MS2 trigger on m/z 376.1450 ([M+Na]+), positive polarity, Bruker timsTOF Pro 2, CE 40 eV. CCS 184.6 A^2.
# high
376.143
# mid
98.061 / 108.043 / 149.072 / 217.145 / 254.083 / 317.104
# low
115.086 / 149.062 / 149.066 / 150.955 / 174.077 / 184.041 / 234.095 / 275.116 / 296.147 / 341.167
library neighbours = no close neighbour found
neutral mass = 353.1551
candidate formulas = C17H21F2N3O3 (+1.9 ppm), C20H20FN3O2 (+5.2 ppm), C12H24FN5O4S (+7.0 ppm); 53 CHNOPSFCl formulas within 10 ppm
formula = C17H21F2N3O3
fragments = 317.104 C15H16F2N2NaO2+, 108.043 C6H6NO+, 98.061 C5H8NO+
groups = amide, benzene ring, pyrrolidine, aryl fluoride
smiles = CNC(=O)C1CCCN1C(=O)CC(NC(C)=O)c1c(F)cccc1F
name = 1-[3-(2,6-difluorophenyl)-3-acetamidopropanoyl]-N-methylpyrrolidine-2-carboxamide
